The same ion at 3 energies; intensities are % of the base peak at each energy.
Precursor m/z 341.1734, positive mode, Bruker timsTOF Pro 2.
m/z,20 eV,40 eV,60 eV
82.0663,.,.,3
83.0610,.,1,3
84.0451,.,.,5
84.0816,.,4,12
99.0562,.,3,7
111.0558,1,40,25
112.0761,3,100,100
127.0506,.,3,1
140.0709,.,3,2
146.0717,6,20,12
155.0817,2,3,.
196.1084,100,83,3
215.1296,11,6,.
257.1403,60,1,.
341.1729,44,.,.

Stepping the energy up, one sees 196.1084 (C9H14N3O2+) lose its lead to 112.0761 (C6H10NO+).
So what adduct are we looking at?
[M+H]+
Which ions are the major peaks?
257.1403 C14H17N4O+; 215.1296 C12H15N4+; 196.1084 C9H14N3O2+; 146.0717 C8H8N3+; 112.0761 C6H10NO+; 111.0558 C5H7N2O+; 84.0816 C5H10N+
Which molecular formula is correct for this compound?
C17H20N6O2
Identify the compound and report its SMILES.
Cc1nnc(C2CN(Cc3nncn3-c3ccccc3)CC(C)O2)o1
